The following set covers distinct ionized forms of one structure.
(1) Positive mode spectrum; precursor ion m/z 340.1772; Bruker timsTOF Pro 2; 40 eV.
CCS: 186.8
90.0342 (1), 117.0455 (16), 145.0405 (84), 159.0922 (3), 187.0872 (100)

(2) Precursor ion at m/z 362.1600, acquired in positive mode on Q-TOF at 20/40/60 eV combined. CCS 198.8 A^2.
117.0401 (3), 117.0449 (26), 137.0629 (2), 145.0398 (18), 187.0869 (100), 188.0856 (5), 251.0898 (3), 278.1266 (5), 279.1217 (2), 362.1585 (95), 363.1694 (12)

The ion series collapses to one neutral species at 339.1699 from 340.1772 as [M+H]+, 339.1708 from 362.1600 as [M+Na]+.
{"formula": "C18H21N5O2", "fragments": "from the [M+H]+ precursor, 187.0872 C11H11N2O+, 145.0405 C8H5N2O+, 117.0455 C7H5N2+", "name": "5-[2-(5-methyl-1,2,4-oxadiazol-3-yl)pyrrolidine-1-carbonyl]-1-(propan-2-yl)-1H-1,3-benzodiazole", "smiles": "Cc1nc(C2CCCN2C(=O)c2ccc3c(c2)ncn3C(C)C)no1"}
